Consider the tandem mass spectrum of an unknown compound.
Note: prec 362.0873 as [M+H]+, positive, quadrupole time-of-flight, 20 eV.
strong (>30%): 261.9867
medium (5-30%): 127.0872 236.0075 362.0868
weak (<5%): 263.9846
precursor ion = C17H21BrN3O+
fragments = 261.9867 C12H9BrNO+; 236.0075 C11H11BrN+; 127.0872 C6H11N2O+
formula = C17H20BrN3O
rdbe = 9
groups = amide; primary amine; benzene ring; pyrrolidine; aryl bromide
smiles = N1(C(=O)c2ccc(-c3ccccc3Br)n2C)CCC(CN)C1
name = 1-{1-[5-(2-bromophenyl)-1-methyl-1H-pyrrole-2-carbonyl]pyrrolidin-3-yl}methanamine
